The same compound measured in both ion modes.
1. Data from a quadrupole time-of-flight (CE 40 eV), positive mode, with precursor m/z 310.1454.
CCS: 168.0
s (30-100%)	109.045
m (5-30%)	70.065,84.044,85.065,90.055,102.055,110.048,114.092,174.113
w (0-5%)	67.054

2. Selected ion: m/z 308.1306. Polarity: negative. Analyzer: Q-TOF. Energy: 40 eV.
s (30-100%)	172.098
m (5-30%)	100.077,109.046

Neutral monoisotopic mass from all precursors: 309.1381 from 310.1454 as [M+H]+; 309.1379 from 308.1306 as [M-H]-.
Formula:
C16H20FNO4
What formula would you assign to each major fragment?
from the [M+H]+ precursor, 174.113 C8H16NO3+, 114.092 C6H12NO+, 109.045 C7H6F+, 102.055 C4H8NO2+, 70.065 C4H8N+
Structure, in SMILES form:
O=C(O)CCN(C(=O)Cc1ccc(F)cc1)C1CCOCC1
Any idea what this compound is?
3-[2-(4-fluorophenyl)-N-(oxan-4-yl)acetamido]propanoic acid
